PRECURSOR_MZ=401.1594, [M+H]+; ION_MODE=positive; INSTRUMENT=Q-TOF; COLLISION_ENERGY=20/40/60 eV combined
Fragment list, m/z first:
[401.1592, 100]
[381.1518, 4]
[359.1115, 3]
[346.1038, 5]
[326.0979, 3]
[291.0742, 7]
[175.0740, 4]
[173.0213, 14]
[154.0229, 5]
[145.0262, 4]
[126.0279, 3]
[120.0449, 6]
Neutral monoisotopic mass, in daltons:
400.1511
Report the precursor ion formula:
C21H20F3N4O+
Determine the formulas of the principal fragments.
381.1518 C21H19F2N4O+; 359.1115 C18H14F3N4O+; 346.1038 C17H13F3N4O+; 326.0979 C17H12F2N4O+; 173.0213 C8H4F3O+; 145.0262 C7H4F3+; 120.0449 C7H6NO+
Suggest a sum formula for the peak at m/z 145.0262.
C7H4F3+
Neutral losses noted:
FH (hydrogen fluoride) to 381.1518
What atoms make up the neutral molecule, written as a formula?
C21H19F3N4O
Degrees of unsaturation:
13
functional_groups:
amide; benzene ring; trifluoromethyl
Any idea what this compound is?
N-(4-{5H,6H,7H,8H,9H-[1,2,4]triazolo[4,3-a]azepin-3-yl}phenyl)-4-(trifluoromethyl)benzamide
Please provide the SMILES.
O=C(Nc1ccc(-c2nnc3n2CCCCC3)cc1)c1ccc(C(F)(F)F)cc1
